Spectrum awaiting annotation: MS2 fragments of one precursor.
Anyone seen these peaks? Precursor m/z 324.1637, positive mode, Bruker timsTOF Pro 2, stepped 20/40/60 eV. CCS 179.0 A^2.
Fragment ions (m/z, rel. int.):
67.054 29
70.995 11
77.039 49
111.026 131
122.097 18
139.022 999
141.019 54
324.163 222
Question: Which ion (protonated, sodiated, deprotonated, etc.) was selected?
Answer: [M+H]+
Question: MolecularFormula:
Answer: C17H25NO3S
Question: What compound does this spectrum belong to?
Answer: 7-(2,5-dimethylthiophene-3-carbonyl)-3-ethoxy-7-azaspiro[3.5]nonan-1-ol
Question: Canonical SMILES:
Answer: c1(C)cc(C(=O)N2CCC3(CC2)C(O)CC3OCC)c(C)s1
